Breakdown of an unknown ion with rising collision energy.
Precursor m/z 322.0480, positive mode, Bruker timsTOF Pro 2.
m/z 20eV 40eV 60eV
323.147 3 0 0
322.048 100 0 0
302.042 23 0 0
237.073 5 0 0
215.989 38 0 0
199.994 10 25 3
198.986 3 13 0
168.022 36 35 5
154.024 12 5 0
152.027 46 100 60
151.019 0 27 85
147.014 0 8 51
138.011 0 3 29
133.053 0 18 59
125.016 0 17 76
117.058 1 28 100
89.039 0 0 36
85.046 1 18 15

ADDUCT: [M+H]+
FRAGMENTS: 302.042 C13H14ClFNO2S+; 215.989 C8H7ClNO2S+; 147.014 C5H6FNOS+; 138.011 C7H5ClN+; 85.046 C5H6F+
FORMULA: C13H14ClF2NO2S
SMILES: O=S(=O)(CC1CC(F)(F)C1)N1CCc2cc(Cl)ccc21
